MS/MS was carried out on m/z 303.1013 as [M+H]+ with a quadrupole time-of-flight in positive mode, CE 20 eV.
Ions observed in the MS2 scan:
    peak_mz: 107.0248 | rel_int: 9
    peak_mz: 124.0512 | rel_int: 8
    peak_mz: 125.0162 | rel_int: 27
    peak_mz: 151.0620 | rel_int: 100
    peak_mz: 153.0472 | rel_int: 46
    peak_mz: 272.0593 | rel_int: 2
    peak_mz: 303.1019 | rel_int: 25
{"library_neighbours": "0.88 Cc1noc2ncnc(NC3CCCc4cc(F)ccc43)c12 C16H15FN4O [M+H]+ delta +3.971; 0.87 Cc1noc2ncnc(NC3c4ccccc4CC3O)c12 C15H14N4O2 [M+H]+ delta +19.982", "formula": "C15H15ClN4O", "precursor_ion": "C15H16ClN4O+", "fragments": "153.0472 C9H10Cl+, 151.0620 C6H7N4O+, 125.0162 C7H6Cl+", "diagnostic_ions": "125.0162 = chlorobenzyl", "smiles": "CCC(Nc1ncnc2onc(C)c12)c1ccc(Cl)cc1", "name": "N-[1-(4-chlorophenyl)propyl]-3-methyl-[1,2]oxazolo[5,4-d]pyrimidin-4-amine"}
